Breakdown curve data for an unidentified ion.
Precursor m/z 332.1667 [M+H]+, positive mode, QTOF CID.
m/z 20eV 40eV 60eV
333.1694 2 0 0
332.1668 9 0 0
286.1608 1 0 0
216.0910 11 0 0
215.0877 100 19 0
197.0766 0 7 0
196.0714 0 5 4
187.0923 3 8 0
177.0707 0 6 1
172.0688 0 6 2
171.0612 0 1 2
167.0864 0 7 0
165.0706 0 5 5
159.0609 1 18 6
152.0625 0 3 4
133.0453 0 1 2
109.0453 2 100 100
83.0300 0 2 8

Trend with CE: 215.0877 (C14H12FO+) dominant early, 109.0453 (C7H6F+) dominant late.
Question: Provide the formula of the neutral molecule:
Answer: C19H22FNO3
Question: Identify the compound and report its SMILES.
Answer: CC(C)C(NCc1cccc(OCc2ccccc2F)c1)C(=O)O
Question: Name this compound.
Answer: 2-[({3-[(2-fluorophenyl)methoxy]phenyl}methyl)amino]-3-methylbutanoic acid
